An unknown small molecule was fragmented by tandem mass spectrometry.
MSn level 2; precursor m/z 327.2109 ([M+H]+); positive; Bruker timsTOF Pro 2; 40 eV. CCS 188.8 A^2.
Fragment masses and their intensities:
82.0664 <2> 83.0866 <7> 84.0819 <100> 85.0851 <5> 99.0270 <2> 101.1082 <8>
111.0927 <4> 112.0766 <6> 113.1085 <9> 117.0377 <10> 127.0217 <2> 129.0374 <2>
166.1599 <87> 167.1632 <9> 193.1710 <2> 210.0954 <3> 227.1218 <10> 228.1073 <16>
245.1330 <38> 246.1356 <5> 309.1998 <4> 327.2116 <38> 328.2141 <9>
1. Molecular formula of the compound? C17H30N2O2S
2. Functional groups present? amide; alcohol; tertiary amine; thioether; piperidine
3. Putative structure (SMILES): O=C(NC1CCCN(C2CCCCC2)C1)C1(O)CCSCC1
4. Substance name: N-(1-cyclohexylpiperidin-3-yl)-4-hydroxythiane-4-carboxamide
